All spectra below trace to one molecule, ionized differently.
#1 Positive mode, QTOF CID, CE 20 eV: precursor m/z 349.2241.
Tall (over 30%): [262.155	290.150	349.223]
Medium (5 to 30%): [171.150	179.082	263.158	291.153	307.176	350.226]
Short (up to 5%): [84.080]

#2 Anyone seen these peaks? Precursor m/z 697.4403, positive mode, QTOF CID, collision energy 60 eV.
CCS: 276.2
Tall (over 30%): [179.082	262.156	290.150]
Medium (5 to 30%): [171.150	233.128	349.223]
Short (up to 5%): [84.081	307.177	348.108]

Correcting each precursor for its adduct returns 348.2168 from 349.2241 as [M+H]+; 348.2165 from 697.4403 as [2M+H]+.
formula: C18H28N4O3
fragments: from the [M+H]+ precursor, 307.176 C15H23N4O3+; 290.150 C15H20N3O3+; 262.155 C14H20N3O2+; 179.082 C9H11N2O2+; 171.150 C9H19N2O+
smiles: CC1Cc2c(C(=O)N3CC(=O)N(C(C)C)C(C)(C)C3)n[nH]c2C(C)O1
